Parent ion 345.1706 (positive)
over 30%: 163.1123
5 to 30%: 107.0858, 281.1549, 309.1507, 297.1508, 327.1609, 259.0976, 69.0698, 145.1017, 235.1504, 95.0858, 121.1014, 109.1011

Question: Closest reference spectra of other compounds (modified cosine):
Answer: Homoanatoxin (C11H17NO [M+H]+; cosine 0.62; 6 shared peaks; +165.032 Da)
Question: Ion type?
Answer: [M+H-H2O]+
Question: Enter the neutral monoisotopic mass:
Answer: 362.1729
Question: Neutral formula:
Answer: C20H26O6
Question: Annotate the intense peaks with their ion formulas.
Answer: 309.1507 C20H21O3+, 297.1508 C19H21O3+, 281.1549 C19H21O2+, 163.1123 C11H15O+, 107.0858 C8H11+
Question: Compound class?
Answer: Prenol lipids
Question: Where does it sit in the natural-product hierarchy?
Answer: Terpenoids; Diterpenoids
Question: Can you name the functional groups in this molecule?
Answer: lactone; ketone; alcohol
Question: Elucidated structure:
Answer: C=C1C(=O)C23CC1CC(O)C2C12COC(O)C1C(C)(C)CCC2OC3=O
Question: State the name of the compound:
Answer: Nodosin
Question: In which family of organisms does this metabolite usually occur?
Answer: Lamiaceae
Question: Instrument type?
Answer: Orbitrap ID-X
Question: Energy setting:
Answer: NCE 30%
